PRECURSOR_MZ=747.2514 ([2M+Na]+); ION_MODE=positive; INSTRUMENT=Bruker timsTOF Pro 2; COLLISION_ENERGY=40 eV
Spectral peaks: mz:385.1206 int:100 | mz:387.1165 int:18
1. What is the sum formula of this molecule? C18H20ClFN4O
2. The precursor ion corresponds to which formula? C36H40Cl2F2N8NaO2+
